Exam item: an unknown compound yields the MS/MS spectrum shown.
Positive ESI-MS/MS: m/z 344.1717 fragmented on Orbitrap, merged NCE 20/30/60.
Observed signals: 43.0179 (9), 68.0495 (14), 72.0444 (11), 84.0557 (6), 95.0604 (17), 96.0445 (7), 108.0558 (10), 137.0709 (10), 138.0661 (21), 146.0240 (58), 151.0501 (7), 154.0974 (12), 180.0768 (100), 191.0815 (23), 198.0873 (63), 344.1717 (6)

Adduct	[M+H]+
Formula	C17H21N5O3
Smiles	Cc1nc(C2CCN(C(=O)Nc3ccc(C(=O)N(C)C)cc3)C2)no1
